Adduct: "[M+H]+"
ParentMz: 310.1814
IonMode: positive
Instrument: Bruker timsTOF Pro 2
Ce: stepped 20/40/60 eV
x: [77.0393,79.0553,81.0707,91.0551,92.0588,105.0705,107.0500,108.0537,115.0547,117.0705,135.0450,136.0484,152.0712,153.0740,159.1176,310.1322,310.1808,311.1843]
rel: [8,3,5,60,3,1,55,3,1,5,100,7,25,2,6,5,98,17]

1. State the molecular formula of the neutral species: C20H23NO2
2. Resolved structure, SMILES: O=C(O)c1ccc(CNC2CCC(Cc3ccccc3)C2)cc1
3. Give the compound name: 4-{[(3-benzylcyclopentyl)amino]methyl}benzoic acid
